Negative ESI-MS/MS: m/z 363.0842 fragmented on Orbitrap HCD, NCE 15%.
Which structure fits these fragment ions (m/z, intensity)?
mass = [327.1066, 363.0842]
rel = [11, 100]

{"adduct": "[M+Cl]-", "formula": "C14H15F3N4O2", "smiles": "COc1cccc(NC(=O)NCCn2ccc(C(F)(F)F)n2)c1"}
